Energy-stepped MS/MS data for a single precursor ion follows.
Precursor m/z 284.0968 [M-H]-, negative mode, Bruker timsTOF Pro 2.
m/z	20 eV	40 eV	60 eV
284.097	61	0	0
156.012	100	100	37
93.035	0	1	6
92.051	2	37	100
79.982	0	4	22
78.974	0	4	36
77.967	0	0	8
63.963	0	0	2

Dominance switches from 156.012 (C6H6NO2S-) to 92.051 (C6H6N-) across the collision energy range.
{"formula": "C13H19NO4S", "smiles": "CC(C)(C)C(CC(=O)O)NS(=O)(=O)c1ccccc1"}
